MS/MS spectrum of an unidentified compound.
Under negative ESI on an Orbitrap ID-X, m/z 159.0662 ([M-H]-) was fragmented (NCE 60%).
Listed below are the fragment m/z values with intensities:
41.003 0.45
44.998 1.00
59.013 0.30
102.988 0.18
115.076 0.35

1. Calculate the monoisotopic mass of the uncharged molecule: 160.0736
2. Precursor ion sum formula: C7H11O4-
3. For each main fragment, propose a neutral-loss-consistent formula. 115.076 C6H11O2-; 59.013 C2H3O2-; 44.998 CHO2-; 41.003 C2HO-
4. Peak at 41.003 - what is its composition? C2HO-
5. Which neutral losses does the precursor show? CO2 (carbon dioxide) to 115.076
6. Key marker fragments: 59.013 = acetate or sugar cross-ring ion
7. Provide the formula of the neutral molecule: C7H12O4
8. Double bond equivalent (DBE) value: 2
9. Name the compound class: Fatty acids and conjugates
10. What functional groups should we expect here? carboxylic acid
11. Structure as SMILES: CC(C)(CC(=O)O)CC(=O)O
12. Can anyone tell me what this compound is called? 3,3-DIMETHYLGLUTARIC ACID
